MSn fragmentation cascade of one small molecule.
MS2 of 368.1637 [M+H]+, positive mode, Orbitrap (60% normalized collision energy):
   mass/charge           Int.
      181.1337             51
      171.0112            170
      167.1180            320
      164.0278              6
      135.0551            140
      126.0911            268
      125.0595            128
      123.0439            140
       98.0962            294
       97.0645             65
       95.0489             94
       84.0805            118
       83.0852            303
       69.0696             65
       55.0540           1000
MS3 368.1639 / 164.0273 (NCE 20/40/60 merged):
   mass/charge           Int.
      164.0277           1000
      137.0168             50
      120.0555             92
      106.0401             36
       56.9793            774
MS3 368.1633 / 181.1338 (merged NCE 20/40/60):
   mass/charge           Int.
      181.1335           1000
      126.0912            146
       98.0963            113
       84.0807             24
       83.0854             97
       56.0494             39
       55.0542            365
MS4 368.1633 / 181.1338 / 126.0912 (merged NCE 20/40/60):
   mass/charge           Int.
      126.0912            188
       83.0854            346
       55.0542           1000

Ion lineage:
C17H26N3O4S+, minus C7H9NO3S gives C10H17N2O+, minus C3H5N gives C7H12NO+
From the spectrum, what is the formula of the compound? C17H25N3O4S. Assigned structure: COc1ccc(S(=O)(=O)N2CC(NC(=O)N3CCC(C)CC3)C2)cc1.
